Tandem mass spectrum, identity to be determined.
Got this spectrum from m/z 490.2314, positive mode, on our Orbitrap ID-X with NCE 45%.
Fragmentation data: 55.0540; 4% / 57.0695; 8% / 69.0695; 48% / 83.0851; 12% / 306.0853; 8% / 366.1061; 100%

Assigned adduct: [M+H]+. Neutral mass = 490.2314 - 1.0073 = 489.2241 Da.
Taking C26H30F3N3O3 from the 99 candidates at 5 ppm (+0.4 ppm error, RDBE 12).
Fragment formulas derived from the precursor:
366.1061 C17H15F3N3O3+, loss of C9H16
306.0853 C15H11F3N3O+, loss of C11H20O2
83.0851 C6H11+, loss of C20H20F3N3O3
69.0695 C5H9+, loss of C21H22F3N3O3
57.0695 C4H9+, loss of C22H22F3N3O3; butyl cation
55.0540 C4H7+, loss of C22H24F3N3O3
Fragment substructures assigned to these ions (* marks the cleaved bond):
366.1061 *n1c(Nc2ccc(OC(F)(F)F)cc2)nc2cc(CCC(=O)O)ccc21
306.0853 *Cc1ccc2c(c1)nc(Nc1ccc(OC(F)(F)F)cc1)n2*
83.0851 *C(C)CC(*)(C)C
69.0695 *CC(C)(C)C*
Verdict: CC1CC(n2c(Nc3ccc(OC(F)(F)F)cc3)nc3cc(CCC(=O)O)ccc32)CC(C)(C)C1 (formula C26H30F3N3O3).
